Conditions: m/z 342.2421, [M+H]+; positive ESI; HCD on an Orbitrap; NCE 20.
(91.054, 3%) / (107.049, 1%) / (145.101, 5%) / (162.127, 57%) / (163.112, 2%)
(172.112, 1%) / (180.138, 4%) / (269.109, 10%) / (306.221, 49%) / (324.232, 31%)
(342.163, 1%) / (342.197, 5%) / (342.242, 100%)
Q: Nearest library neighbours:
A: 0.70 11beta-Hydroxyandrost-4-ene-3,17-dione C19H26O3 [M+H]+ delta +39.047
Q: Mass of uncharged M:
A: 341.2355
Q: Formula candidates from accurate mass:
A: C12H29F2N7O2 (-0.8 ppm), C22H31NO2 (-1.9 ppm), C13H33FN5O2P (-2.2 ppm); 9 CHNOPSFCl formulas within 5 ppm
Q: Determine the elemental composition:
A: C22H31NO2
Q: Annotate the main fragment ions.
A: 324.232 C22H30NO+; 306.221 C22H28N+; 180.138 C11H18NO+; 162.127 C11H16N+; 145.101 C11H13+
Q: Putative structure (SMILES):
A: CCCC(NC(CCC)C(O)c1ccccc1)C(O)c1ccccc1
